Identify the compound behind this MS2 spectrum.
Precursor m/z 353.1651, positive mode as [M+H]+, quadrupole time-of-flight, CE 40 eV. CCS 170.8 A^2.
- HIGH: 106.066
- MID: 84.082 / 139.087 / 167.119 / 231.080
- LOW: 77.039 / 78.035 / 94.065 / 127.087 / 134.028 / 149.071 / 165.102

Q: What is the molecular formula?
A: C16H24N4O3S
Q: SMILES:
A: O=S1(=O)CCCN1C1CCCN(C(=O)NCCc2ccncc2)C1
Q: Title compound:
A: 3-(1,1-dioxo-1lambda6,2-thiazolidin-2-yl)-N-[2-(pyridin-4-yl)ethyl]piperidine-1-carboxamide
